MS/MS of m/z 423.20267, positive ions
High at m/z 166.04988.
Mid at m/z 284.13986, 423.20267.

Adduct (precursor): [M+H]+
Neutral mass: 422.1954
Formula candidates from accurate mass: C23H26N4O4 (0.0 ppm), C23H32ClFN2S (-1.1 ppm), C11H26F4N10OS (+1.4 ppm), C18H35ClF3O3P (-2.5 ppm), C19H35Cl2F3O2 (-2.9 ppm); 65 CHNOPSFCl formulas within 5 ppm
Deduce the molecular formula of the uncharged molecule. C23H26N4O4
MS2 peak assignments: 284.13986 C16H18N3O2+, 166.04988 C8H8NO3+
Neutral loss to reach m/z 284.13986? C7H9NO2
Resolved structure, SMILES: COc1cc(=O)n(C)cc1C(=O)N1CCC(Cn2c(C)nc3ccccc3c2=O)CC1
Instrument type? Orbitrap ID-X
CE: NCE 20
